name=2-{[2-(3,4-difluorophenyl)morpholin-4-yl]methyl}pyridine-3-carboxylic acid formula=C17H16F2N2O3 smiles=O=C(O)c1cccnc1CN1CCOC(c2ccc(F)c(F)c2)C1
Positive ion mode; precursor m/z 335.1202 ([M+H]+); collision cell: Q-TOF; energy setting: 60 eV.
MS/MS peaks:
{78.035, 8} {80.050, 30} {92.050, 30} {93.058, 18} {101.039, 13} {108.045, 46} {120.046, 9} {121.046, 12} {124.040, 9} {127.036, 50} {136.040, 24} {139.036, 9} {141.052, 31} {148.057, 35} {150.056, 9} {151.036, 57} {153.040, 73} {166.047, 96} {168.063, 100} {182.079, 9}
CCS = 176.8
